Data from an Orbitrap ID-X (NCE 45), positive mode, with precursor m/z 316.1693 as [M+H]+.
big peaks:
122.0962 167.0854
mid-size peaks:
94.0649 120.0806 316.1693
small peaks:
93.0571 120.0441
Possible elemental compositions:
C22H21NO (-0.9 ppm), C13H27ClFNO4 (+2.4 ppm), C19H22FNO2 (-4.5 ppm), C11H23F2N3O5 (+4.6 ppm), C10H24F2N5O2P (-4.9 ppm); 17 CHNOPSFCl formulas within 5 ppm
What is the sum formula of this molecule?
C22H21NO
Main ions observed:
167.0854 C13H11+; 122.0962 C8H12N+; 120.0806 C8H10N+; 94.0649 C6H8N+
Putative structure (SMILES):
CCN(C(=O)Cc1ccc(-c2ccccc2)cc1)c1ccccc1
